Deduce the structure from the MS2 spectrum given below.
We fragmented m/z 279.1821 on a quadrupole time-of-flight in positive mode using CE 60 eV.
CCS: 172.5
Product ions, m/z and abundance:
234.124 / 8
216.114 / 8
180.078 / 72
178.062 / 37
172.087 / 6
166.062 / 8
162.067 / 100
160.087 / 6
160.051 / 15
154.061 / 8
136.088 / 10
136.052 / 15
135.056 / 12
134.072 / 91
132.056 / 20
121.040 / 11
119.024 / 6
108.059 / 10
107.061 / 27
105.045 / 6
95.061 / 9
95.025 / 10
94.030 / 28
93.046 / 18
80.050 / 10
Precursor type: [M+H]+
Identify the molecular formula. C14H22N4O2
SMILES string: CCOC(=O)c1cnc(N2CCNC(C)(C)C2)nc1C
Title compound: ethyl 2-(3,3-dimethylpiperazin-1-yl)-4-methylpyrimidine-5-carboxylate
